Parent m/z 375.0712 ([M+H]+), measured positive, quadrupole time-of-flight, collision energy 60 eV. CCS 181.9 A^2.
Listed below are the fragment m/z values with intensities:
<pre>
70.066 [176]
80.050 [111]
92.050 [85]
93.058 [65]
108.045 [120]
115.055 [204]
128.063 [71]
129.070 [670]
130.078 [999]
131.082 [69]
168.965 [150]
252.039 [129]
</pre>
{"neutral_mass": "374.0630", "formula": "C18H19BrN2O2", "rdbe": "10", "groups": "carboxylic acid, tertiary amine, benzene ring, pyridine, piperidine, aryl bromide", "smiles": "O=C(O)c1cccnc1CN1CCC(c2ccccc2Br)CC1"}
